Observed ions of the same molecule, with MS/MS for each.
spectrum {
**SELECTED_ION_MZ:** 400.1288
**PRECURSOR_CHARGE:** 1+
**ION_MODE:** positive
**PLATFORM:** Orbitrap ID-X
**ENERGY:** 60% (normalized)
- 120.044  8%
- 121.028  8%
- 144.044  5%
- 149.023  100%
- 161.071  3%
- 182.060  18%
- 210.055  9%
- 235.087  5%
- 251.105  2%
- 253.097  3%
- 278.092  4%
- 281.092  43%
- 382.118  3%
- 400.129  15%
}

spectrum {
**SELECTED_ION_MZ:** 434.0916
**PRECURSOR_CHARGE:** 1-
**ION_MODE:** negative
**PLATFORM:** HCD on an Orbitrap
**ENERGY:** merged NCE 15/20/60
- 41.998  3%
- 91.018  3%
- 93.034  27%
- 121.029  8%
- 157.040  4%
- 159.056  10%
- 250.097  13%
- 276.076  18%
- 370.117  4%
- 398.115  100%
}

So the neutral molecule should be 399.1215 from 400.1288 as [M+H]+, 399.1222 from 434.0916 as [M+Cl]-.
Formula	C23H17N3O4
Fragments	from the [M+Cl]- precursor, 398.115 C23H16N3O4-; 159.056 C9H7N2O-; 93.034 C6H5O-; 41.998 CNO-
Smiles	Cc1nc2ccccc2c(=O)n1-c1cccc(NC(=O)c2ccc3c(c2)OCO3)c1
